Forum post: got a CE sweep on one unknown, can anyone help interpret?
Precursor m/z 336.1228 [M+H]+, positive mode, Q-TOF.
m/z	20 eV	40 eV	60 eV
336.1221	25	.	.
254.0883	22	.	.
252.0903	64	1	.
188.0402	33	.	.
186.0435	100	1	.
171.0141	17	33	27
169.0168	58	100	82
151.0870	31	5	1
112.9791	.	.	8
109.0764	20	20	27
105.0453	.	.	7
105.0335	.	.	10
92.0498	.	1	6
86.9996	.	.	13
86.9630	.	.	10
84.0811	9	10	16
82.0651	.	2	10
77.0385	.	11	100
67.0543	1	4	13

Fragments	252.0903 C12H15ClN3O+; 186.0435 C7H9ClN3O+; 169.0168 C7H6ClN2O+; 151.0870 C8H11N2O+; 109.0764 C6H9N2+; 84.0811 C5H10N+; 82.0651 C5H8N+; 67.0543 C5H7+
Formula	C15H18ClN5O2
Smiles	Cc1nc(C2(NC(=O)c3[nH]nc(C4CC4)c3Cl)CCCC2)no1
